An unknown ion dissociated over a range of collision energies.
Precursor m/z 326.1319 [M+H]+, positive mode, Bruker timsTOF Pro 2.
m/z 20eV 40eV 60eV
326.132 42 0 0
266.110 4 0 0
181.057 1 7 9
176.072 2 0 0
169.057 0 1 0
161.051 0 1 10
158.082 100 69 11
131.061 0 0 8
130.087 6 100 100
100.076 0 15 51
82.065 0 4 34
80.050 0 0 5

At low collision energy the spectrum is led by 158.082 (C7H12NO3+); at high energy, 130.087 (C6H12NO2+) takes over.
formula: C15H17F2N3O3
smiles: COC(=O)C1CC(O)CN1Cc1nc2ccccc2n1C(F)F
name: methyl 1-{[1-(difluoromethyl)-1H-1,3-benzodiazol-2-yl]methyl}-4-hydroxypyrrolidine-2-carboxylate
